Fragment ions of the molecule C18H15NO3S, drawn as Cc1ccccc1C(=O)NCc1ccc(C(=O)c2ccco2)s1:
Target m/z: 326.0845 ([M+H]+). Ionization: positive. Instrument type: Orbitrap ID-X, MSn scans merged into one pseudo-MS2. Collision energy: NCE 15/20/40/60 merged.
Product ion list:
m/z	Abundance
65.039	34
91.054	49
95.013	74
110.990	25
119.049	59
163.021	100
179.016	67
191.016	77
